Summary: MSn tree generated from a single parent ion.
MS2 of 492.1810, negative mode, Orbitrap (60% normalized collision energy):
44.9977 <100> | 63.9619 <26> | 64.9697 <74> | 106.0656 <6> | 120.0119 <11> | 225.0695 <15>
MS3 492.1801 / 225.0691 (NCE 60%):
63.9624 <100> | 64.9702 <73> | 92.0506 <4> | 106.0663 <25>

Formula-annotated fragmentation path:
C23H30N3O7S-, minus C13H17NO5 gives C10H13N2O2S-
Precursor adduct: [M+HCOO]-. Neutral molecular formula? C22H29N3O5S. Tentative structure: COc1ccc(CC(=O)NCCS(=O)(=O)N2CCN(c3ccccc3)CC2)cc1OC.
